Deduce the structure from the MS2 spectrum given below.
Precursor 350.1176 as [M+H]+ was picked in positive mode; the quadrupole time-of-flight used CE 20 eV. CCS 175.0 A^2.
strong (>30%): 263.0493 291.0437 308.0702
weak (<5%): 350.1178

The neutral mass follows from [M+H]+ as 350.1176 - 1.0073 = 349.1103 Da.
With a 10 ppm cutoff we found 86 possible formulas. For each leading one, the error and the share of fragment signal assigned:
C24H15NO2 +0.1 ppm, 100%
C16H16F5NO2 +0.6 ppm, 100%
C17H15N7S -1.8 ppm, 100%
C16H19N3O4S +2.0 ppm, 100%
C19H16ClN5 +2.6 ppm, 100%
Coverage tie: C16H19N3O4S and C24H15NO2. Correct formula C16H19N3O4S, mass error +2.0 ppm, RDBE 9.
Assigned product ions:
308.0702 C13H14N3O4S+, loss of propene (C3H6)
291.0437 C13H11N2O4S+, loss of C3H9N
263.0493 C12H11N2O3S+, loss of C4H9NO
The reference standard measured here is 2-{4-[6-(propan-2-yloxy)pyridine-3-sulfonamido]phenyl}acetamide, C16H19N3O4S, CC(C)Oc1ccc(S(=O)(=O)Nc2ccc(CC(N)=O)cc2)cn1.
